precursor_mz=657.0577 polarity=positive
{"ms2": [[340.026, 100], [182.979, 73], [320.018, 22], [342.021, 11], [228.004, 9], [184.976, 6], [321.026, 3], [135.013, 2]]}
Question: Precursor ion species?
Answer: [2M+Na]+
Question: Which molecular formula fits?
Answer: C13H13F2NO2S2
Question: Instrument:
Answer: Bruker timsTOF Pro 2
Question: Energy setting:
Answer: 40 eV
Question: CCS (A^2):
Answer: 232.0
